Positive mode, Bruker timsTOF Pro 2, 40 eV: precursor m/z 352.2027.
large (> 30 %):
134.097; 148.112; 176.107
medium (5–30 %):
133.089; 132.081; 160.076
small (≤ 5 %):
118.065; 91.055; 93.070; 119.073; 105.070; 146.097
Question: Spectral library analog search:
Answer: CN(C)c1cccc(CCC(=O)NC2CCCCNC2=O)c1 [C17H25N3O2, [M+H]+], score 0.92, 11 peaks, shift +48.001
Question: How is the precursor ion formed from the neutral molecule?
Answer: [M+H]+
Question: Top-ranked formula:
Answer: C21H25N3O2
Question: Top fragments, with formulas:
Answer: 176.107 C11H14NO+; 160.076 C10H10NO+; 148.112 C10H14N+; 134.097 C9H12N+; 133.089 C9H11N+; 132.081 C9H10N+
Question: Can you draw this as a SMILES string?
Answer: CN(C)c1cccc(CCC(=O)N2CC(C(N)=O)Cc3ccccc32)c1
